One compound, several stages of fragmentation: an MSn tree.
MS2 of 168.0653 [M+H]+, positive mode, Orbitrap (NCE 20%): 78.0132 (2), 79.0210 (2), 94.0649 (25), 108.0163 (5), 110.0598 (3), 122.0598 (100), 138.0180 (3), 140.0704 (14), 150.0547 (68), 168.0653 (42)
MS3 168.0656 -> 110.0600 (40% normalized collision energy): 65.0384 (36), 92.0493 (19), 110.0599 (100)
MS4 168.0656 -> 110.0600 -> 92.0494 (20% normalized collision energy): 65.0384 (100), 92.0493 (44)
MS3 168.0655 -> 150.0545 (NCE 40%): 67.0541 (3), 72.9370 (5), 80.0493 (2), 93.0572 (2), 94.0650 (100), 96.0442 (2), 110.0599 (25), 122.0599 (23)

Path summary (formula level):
C8H10NO3+ -(C2H2O2)-> C6H8NO+ -(H2O)-> C6H6N+
C8H10NO3+ -(H2O)-> C8H8NO2+
{"formula": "C8H9NO3", "smiles": "Cc1ccn(CC(=O)O)c(=O)c1"}
